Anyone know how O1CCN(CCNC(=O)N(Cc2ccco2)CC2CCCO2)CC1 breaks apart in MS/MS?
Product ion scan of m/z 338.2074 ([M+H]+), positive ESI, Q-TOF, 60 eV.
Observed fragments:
157.0976, 13 C7H13N2O2+; 114.0922, 30 C6H12NO+; 113.0712, 4 C5H9N2O+; 86.0970, 2 C5H12N+; 84.0805, 5 C5H10N+; 81.0337, 100 C5H5O+; 70.0653, 10 C4H8N+
